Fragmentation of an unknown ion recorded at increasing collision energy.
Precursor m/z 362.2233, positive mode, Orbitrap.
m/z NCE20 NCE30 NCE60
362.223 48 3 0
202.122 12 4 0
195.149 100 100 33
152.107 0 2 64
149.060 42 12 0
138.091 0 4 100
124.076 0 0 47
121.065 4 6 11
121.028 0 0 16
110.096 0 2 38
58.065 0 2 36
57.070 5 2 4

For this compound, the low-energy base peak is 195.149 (C11H19N2O+) and the high-energy base peak is 138.091 (C8H12NO+).
{"adduct": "[M+H]+", "fragments": "202.122 C13H16NO+; 195.149 C11H19N2O+; 152.107 C9H14NO+; 138.091 C8H12NO+; 124.076 C7H10NO+; 121.065 C8H9O+; 110.096 C7H12N+; 58.065 C3H8N+", "formula": "C20H28FN3O2", "smiles": "CC(C(=O)N(C)Cc1cccc(F)c1)N1CCC(N2CCCC2=O)CC1"}
